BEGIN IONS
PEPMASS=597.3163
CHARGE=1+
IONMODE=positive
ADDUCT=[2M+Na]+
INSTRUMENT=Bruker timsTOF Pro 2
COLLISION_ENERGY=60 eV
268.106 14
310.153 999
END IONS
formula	C16H21N3O2
smiles	CCCN(C(=O)c1nn(C)c2ccccc2c1=O)C(C)C
